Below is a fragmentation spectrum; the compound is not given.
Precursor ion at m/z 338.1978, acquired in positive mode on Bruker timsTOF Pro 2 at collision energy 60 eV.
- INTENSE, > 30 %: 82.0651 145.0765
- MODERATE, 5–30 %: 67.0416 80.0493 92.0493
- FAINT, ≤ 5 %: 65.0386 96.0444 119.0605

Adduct [M+H]+ -> M = 338.1978 - 1.0073 = 337.1905 Da
Formula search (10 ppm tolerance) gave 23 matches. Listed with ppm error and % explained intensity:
C19H23N5O +0.8 ppm, 100%
C16H24FN5O2 -2.6 ppm, 100%
C17H28N3O2P -4.1 ppm, 100%
C18H28ClN3O -4.6 ppm, 100%
C16H27N5OS -9.2 ppm, 100%
Coverage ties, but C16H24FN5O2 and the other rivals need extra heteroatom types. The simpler C19H23N5O is right (+0.8 ppm; RDBE 11).
Which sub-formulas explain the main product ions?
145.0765 C9H9N2+, loss of C10H15N3O
92.0493 C6H6N+, loss of C13H18N4O
82.0651 C5H8N+, loss of C14H16N4O
80.0493 C5H6N+, loss of C14H18N4O
67.0416 C4H5N+, loss of C15H19N4O
Which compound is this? N-[(1S)-1-(1H-1,3-benzodiazol-2-yl)ethyl]-1-(piperidin-4-yl)-1H-pyrrole-2-carboxamide, C19H23N5O, SMILES C1CC(n2cccc2C(=O)NC(C)c2nc3ccccc3[nH]2)CCN1.
